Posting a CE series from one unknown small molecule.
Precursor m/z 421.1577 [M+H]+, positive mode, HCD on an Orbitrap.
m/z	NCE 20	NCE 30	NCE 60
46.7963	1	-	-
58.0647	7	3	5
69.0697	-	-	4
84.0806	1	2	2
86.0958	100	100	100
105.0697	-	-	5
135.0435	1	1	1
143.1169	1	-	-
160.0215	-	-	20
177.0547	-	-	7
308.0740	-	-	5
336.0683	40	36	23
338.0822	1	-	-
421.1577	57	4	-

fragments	336.0683 C19H14NO3S+; 86.0958 C5H12N+
formula	C24H24N2O3S
class	Benzopyrans / 1-benzopyrans
name	SZL P1-41
smiles	CCc1cc2c(=O)c(-c3nc4ccccc4s3)coc2c(CN2CCCCC2)c1O
